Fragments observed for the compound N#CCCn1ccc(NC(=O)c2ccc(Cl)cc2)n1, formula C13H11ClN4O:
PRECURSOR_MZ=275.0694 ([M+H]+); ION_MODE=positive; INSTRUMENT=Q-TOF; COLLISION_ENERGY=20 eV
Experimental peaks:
[75.021]=0.06
[110.035]=0.05
[120.054]=0.13
[120.057]=0.04
[138.995]=1.00
[141.007]=0.09
[169.087]=0.05
[192.019]=0.03
[204.032]=0.31
[206.034]=0.06
[222.044]=0.52
[223.035]=0.02
[257.059]=0.08
[275.071]=0.26
Ion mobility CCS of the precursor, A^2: 164.3
